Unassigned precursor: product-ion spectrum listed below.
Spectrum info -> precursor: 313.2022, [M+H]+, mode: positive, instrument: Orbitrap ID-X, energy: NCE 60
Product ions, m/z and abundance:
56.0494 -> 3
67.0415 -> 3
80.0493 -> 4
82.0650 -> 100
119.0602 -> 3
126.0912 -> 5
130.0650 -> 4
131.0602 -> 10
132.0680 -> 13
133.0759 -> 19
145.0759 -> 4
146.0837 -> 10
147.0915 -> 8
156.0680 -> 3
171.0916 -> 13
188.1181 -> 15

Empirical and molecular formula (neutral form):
C18H24N4O
Proposed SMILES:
Cc1cc(C)n(-c2ccccc2NC(=O)CCC2CCNC2)n1
